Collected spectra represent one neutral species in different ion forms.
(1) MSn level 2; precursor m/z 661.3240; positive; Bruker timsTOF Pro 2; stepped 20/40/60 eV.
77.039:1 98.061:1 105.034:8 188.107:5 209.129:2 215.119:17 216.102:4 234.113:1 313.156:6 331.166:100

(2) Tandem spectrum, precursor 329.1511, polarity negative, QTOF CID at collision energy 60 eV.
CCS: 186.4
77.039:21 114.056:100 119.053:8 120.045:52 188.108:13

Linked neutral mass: 330.1584 from 661.3240 as [2M+H]+, 330.1584 from 329.1511 as [M-H]-
1. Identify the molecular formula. C18H22N2O4
2. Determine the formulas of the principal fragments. from the [M-H]- precursor, 188.108 C12H14NO-, 120.045 C7H6NO-, 114.056 C5H8NO2-, 77.039 C6H5-
3. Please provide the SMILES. O=C(NCC1(C(=O)O)CC1)C1CCN(C(=O)c2ccccc2)CC1
